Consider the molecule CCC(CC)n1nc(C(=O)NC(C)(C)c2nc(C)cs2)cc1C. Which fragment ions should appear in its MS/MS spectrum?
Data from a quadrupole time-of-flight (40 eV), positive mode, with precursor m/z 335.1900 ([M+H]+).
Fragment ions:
{179.119, 0.14} {140.054, 1.00} {109.040, 0.19}
Collision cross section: 184.9
